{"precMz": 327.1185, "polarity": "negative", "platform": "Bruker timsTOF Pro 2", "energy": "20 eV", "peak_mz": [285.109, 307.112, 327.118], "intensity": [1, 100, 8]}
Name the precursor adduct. [M-H]-
Top-ranked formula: C15H21FN2O3S
Connectivity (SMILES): CC(=O)Nc1cc(S(=O)(=O)NC2CCC(C)CC2)ccc1F
